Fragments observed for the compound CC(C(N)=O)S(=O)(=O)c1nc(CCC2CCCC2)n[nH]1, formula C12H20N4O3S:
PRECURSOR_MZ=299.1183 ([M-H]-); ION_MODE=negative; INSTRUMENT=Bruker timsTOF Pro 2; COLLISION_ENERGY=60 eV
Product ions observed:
66.010, 999 <C2N3->; 81.033, 36; 83.026, 43; 96.044, 321; 107.050, 296; 109.052, 45; 119.050, 301; 132.057, 48; 135.045, 80; 148.051, 61; 164.121, 179 <C9H14N3->; 179.131, 291; 186.032, 26; 188.120, 26; 190.135, 97; 202.136, 361
Ion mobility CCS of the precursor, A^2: 172.0
